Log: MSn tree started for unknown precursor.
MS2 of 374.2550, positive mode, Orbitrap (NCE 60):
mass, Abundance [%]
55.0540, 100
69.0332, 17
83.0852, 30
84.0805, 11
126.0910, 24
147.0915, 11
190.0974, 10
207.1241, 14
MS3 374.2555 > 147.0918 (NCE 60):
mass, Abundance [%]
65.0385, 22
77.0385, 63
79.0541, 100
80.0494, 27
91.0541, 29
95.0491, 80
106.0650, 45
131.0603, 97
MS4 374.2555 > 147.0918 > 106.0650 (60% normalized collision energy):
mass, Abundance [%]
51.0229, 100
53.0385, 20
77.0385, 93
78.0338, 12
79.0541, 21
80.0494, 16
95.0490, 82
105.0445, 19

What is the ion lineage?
C20H32N5O2+ -(C11H21N3O2)-> C9H11N2+ -(C2H3N)-> C7H8N+
{"adduct": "[M+H]+", "formula": "C20H31N5O2", "smiles": "c1ncc(C2CN(C(=O)N3CCC(C)CC3)CC2CNC(=O)C2CC2)n1C"}
